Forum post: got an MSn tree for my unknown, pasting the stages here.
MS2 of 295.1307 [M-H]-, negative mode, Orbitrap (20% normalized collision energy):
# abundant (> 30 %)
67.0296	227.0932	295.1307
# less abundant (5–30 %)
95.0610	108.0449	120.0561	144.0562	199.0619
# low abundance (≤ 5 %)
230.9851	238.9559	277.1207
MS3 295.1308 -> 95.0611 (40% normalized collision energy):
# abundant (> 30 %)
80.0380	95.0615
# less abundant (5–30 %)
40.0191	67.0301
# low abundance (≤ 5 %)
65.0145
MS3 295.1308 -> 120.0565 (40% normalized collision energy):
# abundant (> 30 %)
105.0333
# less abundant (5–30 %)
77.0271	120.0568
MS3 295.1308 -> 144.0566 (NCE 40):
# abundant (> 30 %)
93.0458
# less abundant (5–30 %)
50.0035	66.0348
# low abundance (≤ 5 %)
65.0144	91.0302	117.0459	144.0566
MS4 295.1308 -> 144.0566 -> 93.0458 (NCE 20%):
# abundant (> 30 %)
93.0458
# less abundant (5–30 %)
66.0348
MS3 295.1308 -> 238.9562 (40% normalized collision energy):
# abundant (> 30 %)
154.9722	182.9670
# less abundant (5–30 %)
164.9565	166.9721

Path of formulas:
C15H15N6O- -(C10H8N4O)-> C5H7N2-
C15H15N6O- -(C9H9N3O)-> C6H6N3-
C15H15N6O- -(C7H9N3O)-> C8H6N3- -(C3HN)-> C5H5N2-
FORMULA	C15H16N6O
SMILES	c1cncn1-c1ncccc1CNC(=O)c1cc(CC)[nH]n1
